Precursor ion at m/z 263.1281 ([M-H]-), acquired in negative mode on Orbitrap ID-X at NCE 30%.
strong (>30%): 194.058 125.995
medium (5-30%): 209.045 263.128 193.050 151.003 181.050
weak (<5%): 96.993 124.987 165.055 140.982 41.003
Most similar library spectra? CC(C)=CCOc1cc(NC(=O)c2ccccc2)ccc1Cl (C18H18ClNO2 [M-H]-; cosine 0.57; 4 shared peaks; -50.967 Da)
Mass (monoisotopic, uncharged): 264.1362
Which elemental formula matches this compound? C15H20O4
Which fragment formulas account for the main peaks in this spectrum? 194.058 C10H10O4-; 193.050 C10H9O4-; 181.050 C9H9O4-; 151.003 C7H3O4-; 125.995 C5H2O4-; 124.987 C5HO4-; 96.993 C4HO3-
Into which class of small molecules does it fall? Vinylogous acids
Notes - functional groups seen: ketone, prenyl
Which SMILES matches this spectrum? CC(C)=CCC1(CC=C(C)C)C(=O)C(O)=C(O)C1=O
Compound: hulupinic acid
Family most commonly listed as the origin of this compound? Cannabaceae
